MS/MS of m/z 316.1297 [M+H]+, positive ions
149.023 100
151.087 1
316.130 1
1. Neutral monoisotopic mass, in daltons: 315.1219
2. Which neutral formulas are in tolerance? C16H17N3O4 (+1.6 ppm), C17H13N7 (-2.6 ppm), C19H16F3N (-3.4 ppm), C12H21F3NO3P (+4.2 ppm); 21 CHNOPSFCl formulas within 5 ppm
3. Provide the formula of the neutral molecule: C16H17N3O4
4. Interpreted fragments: 149.023 C8H5O3+
5. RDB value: 10
6. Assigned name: 3-[1-(2H-1,3-BENZODIOXOLE-5-CARBONYL)PIPERIDIN-4-YL]-1,2-OXAZOL-5-AMINE
7. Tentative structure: Nc1cc(C2CCN(C(=O)c3ccc4c(c3)OCO4)CC2)no1
8. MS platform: Orbitrap ID-X
9. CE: NCE 30%
